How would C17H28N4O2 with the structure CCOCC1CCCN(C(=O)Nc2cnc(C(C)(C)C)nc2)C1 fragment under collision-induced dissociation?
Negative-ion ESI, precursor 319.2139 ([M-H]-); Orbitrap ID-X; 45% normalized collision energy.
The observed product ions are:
major, > 30 %: m/z 176.082 / 319.213
moderate, 5–30 %: m/z 161.059 / 41.998 / 273.171 / 160.051 / 150.103
minor, ≤ 5 %: m/z 178.098
